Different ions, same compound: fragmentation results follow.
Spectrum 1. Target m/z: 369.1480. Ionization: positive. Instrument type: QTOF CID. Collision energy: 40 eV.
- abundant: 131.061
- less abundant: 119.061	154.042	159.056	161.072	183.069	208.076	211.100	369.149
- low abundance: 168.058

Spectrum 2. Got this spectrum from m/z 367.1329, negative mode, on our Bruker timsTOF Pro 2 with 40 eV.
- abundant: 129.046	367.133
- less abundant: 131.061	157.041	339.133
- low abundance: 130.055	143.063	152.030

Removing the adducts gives 368.1407 from 369.1480 as [M+H]+, 368.1402 from 367.1329 as [M-H]-.
Q: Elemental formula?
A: C20H21ClN4O
Q: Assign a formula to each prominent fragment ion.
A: from the [M+H]+ precursor, 211.100 C11H16ClN2+; 183.069 C9H12ClN2+; 159.056 C9H7N2O+; 131.061 C8H7N2+; 119.061 C7H7N2+
Q: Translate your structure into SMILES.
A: [nH]1cc(CC(=O)N2CCCN(c3ccccc3Cl)CC2)c2cccnc12
